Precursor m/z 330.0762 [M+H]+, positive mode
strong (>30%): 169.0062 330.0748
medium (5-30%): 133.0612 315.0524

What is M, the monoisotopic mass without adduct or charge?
329.0680
Composition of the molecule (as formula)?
C15H12ClN5O2
Fragment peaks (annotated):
315.0524 C14H10ClN5O2+, 169.0062 C8H6ClO2+
Identify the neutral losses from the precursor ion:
CH3 (a methyl radical) to 315.0524
Compound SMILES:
n1nncn1-c1ccc(NC(=O)c2cc(Cl)ccc2OC)cc1
Instrument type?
Bruker timsTOF Pro 2
Which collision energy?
20 eV
Collision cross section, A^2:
186.1
